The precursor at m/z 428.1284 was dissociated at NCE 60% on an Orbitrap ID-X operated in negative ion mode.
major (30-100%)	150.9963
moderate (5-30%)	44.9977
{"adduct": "[M+HCOO]-", "candidate_formulas": "C20H21N3O3S (-0.4 ppm), C10H19F2N9O3S (+0.6 ppm), C17H19F6NO2 (-4.7 ppm); 57 CHNOPSFCl formulas within 5 ppm", "formula": "C20H21N3O3S", "precursor_ion": "C21H22N3O5S-", "rdbe": "12", "smiles": "O=C(NCCn1cnc2ccsc2c1=O)C1(c2ccccc2)CCOCC1"}
